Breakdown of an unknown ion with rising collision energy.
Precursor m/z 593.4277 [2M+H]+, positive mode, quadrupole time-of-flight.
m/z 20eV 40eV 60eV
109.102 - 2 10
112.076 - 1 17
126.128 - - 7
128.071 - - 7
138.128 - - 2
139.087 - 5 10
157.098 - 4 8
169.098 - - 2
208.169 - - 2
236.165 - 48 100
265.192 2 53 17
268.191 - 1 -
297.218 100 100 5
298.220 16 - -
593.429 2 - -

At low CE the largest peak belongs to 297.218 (C16H29N2O3+); by high CE, 236.165 (C14H22NO2+) is largest.
FRAGMENTS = 297.218 C16H29N2O3+; 265.192 C15H25N2O2+; 236.165 C14H22NO2+; 112.076 C6H10NO+
FORMULA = C16H28N2O3
SMILES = COCCC1(CNC(=O)C2(C)CCC(=O)NC2)CCCC1
